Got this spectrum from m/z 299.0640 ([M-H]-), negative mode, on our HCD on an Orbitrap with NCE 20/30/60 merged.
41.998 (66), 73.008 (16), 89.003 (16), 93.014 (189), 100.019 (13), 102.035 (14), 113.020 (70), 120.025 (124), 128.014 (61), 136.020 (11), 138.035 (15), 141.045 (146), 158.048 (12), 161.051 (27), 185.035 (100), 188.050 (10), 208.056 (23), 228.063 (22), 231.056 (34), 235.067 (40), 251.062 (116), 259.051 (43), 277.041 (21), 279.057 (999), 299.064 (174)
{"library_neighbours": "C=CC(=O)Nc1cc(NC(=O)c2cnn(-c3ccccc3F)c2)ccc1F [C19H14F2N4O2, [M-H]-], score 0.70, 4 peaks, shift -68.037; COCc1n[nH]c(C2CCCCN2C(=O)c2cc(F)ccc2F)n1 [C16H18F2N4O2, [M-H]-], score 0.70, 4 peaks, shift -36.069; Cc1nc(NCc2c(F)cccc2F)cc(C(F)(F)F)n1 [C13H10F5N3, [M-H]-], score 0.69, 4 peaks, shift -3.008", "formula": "C16H10F2N2O2", "fragments": "279.057 C16H8FN2O2-; 141.045 C9H5N2-; 93.014 C6H2F-", "smiles": "O=C(Nc1nc(-c2ccccc2)co1)c1ccc(F)cc1F"}
